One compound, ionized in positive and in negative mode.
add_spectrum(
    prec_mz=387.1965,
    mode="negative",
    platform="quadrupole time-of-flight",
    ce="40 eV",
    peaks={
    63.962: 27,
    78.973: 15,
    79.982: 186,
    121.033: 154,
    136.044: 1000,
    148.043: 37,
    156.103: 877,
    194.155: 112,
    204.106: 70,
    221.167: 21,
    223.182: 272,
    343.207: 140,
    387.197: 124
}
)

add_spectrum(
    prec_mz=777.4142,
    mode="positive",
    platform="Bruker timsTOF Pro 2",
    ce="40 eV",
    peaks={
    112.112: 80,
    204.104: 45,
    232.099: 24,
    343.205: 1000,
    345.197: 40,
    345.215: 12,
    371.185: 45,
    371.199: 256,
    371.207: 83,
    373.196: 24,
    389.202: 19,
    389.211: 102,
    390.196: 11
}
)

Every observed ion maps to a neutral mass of 388.2038 from 387.1965 as [M-H]-, 388.2035 from 777.4142 as [2M+H]+.
- Neutral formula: C18H32N2O5S
- MS2 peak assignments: from the [2M+H]+ precursor, 371.199 C18H31N2O4S+, 343.205 C17H31N2O3S+, 204.104 C9H18NO2S+, 112.112 C7H14N+
- Compound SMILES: N1(S(=O)(=O)CCCC)CCC(C(=O)NC2(C(=O)O)CCC(C)CC2)CC1
